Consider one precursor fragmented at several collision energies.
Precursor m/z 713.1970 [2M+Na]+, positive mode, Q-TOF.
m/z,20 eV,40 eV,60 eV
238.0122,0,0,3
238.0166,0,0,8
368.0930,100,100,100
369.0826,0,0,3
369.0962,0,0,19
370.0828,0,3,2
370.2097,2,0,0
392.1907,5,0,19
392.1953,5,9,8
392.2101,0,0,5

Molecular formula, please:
C18H19NO4S
SMILES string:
O=C(CS(=O)(=O)c1ccc(O)cc1)NC1(c2ccccc2)CCC1
